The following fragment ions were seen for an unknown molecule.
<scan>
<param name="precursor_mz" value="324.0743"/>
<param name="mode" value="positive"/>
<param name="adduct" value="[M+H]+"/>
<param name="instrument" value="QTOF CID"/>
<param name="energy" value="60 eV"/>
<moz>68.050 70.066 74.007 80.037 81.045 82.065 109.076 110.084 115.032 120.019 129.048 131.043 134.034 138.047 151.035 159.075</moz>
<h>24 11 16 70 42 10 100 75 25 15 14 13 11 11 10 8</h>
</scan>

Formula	C10H12F3N5O2S
Name	1-ethyl-2-methyl-N-[3-(trifluoromethyl)-1H-pyrazol-4-yl]-1H-imidazole-4-sulfonamide
Smiles	CCn1cc(S(=O)(=O)Nc2c[nH]nc2C(F)(F)F)nc1C
